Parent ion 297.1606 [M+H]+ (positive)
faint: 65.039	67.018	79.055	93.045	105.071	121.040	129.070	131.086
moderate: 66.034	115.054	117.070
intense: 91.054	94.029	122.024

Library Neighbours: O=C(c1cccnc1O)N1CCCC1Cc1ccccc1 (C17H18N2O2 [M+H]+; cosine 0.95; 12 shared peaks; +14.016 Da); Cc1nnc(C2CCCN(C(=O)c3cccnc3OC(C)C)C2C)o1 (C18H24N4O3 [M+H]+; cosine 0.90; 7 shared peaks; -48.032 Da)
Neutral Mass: 296.1525
Formula: C18H20N2O2
Diagnostic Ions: 91.054 = benzyl/tropylium
Rdbe: 10
Smiles: O=C(c1cccnc1O)N1CCCC1CCc1ccccc1
Instrument: Bruker timsTOF Pro 2
Collision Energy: 60 eV
Ccs: 165.0
